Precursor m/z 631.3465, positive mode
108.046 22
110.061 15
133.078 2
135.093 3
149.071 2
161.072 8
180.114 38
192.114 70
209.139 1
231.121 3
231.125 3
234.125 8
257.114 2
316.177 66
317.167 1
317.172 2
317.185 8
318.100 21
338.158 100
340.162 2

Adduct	[2M+H]+
Formula	C16H21N5O2
Rdbe	9
Smiles	Cc1cc[nH]c1C(=O)NCC1CC(=O)N(C)C1c1cnn(C)c1
Instrument	Bruker timsTOF Pro 2
Collision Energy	20/40/60 eV combined
Ccs	255.4
